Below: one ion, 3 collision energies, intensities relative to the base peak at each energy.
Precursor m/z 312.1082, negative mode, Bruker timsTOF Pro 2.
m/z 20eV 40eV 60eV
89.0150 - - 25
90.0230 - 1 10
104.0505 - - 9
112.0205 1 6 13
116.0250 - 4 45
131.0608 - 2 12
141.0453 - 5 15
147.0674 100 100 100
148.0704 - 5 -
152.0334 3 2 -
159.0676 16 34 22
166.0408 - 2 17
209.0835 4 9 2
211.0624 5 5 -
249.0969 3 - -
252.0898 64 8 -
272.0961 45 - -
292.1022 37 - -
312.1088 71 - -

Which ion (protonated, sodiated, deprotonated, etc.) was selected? [M-H]-. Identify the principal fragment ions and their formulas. 292.1022 C13H12F2N5O-; 272.0961 C13H11FN5O-; 252.0898 C13H10N5O-; 159.0676 C8H7N4-; 147.0674 C7H7N4-; 131.0608 C8H7N2-; 116.0250 C6H2N3-; 112.0205 C5H3FNO-. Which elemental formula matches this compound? C13H14F3N5O. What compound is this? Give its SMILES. C(F)(F)(F)C1CN(c2nnc(C)c(C)c2C#N)CC1C(N)=O.
